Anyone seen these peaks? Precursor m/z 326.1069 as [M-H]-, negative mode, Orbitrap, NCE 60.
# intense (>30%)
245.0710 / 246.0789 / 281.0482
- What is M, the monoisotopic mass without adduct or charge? 327.1138
- Proposed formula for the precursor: C18H17ClN3O-
- What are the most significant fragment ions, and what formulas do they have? 281.0482 C16H10ClN2O-; 245.0710 C16H9N2O-
- m/z 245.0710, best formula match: C16H9N2O-
- Identify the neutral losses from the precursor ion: C2H7N (dimethylamine or ethylamine) to 281.0482
- Chemical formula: C18H18ClN3O
- Determine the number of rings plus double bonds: 11
- Class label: Organoheterocyclic compounds > Quinolines and derivatives > Aminoquinolines and derivatives
- What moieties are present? phenol; secondary amine; aniline nitrogen; benzene ring; pyridine; aryl chloride
- What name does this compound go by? desethylamodiaquine
- Structure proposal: CCNCc1cc(Nc2ccnc3cc(Cl)ccc23)ccc1O
